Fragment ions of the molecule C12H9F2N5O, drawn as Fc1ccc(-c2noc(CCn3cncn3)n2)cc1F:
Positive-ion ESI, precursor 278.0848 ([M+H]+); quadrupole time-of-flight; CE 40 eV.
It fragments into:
m/z 70.040|18 C2H4N3+; 101.020|7; 113.021|47 C6H3F2+; 140.031|12; 141.027|8; 153.027|95 C7H3F2N2+; 155.041|3 C7H5F2N2+; 167.043|54 C8H5F2N2+; 181.022|100 C8H3F2N2O+; 207.048|2.
Collision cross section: 165.9
